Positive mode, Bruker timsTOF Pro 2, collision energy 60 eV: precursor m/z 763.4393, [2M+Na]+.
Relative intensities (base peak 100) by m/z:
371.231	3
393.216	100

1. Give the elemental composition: C22H30N2O3
2. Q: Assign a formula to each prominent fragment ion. 393.216 C22H30N2NaO3+
3. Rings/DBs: 9
4. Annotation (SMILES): CC(O)CNC(=O)c1ccc(CNC(=O)C23CC4CC(CC(C4)C2)C3)cc1
